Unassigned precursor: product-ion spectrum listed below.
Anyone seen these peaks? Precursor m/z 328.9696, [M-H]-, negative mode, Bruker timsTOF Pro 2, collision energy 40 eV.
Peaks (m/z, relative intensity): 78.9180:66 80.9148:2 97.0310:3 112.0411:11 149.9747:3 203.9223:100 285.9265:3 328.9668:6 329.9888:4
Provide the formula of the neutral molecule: C12H12BrClN2O2
Please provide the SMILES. c1cc(NC(=O)C2CC(=O)N(C)C2)cc(Cl)c1Br
